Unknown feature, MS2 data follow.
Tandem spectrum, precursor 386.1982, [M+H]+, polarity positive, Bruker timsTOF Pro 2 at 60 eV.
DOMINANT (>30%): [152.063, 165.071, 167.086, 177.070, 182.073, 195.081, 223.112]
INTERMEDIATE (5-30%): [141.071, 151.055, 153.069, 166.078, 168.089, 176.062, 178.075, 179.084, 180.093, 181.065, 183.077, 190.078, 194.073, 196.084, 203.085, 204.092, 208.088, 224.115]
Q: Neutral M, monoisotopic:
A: 385.1903
Q: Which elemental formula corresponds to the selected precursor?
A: C23H24N5O+
Q: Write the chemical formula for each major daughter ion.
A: 223.112 C16H15O+, 195.081 C14H11O+, 181.065 C13H9O+, 177.070 C14H9+, 167.086 C13H11+, 166.078 C13H10+, 165.071 C13H9+, 152.063 C12H8+
Q: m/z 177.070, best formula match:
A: C14H9+
Q: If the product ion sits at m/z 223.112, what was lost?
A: C7H9N5
Q: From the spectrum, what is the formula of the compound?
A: C23H23N5O
Q: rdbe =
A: 15
Q: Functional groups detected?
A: benzene ring, imidazole, pyrimidine
Q: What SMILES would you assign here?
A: CCn1cnc2c(NC(c3ccccc3)c3ccc4c(c3)CCCO4)ncnc21
